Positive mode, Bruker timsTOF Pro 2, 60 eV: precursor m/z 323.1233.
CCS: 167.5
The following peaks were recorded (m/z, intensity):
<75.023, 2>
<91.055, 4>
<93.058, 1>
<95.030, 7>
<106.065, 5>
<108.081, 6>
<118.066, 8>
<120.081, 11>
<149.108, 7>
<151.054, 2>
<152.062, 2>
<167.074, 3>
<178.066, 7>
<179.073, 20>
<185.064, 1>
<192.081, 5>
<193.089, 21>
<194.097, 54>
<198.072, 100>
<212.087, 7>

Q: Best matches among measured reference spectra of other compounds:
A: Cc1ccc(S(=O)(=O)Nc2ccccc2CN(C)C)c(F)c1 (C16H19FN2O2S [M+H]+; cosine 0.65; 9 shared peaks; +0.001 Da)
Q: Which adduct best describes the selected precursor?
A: [M+H]+
Q: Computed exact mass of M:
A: 322.1151
Q: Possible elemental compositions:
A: C17H23O2PS (+1.2 ppm), C16H19FN2O2S (+2.8 ppm), C10H21F3N2O4S (-4.3 ppm), C7H18F3N6O3P (+9.4 ppm); 62 CHNOPSFCl formulas within 10 ppm
Q: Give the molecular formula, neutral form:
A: C16H19FN2O2S
Q: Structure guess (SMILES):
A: Cc1ccc(NS(=O)(=O)c2ccccc2F)c(CN(C)C)c1
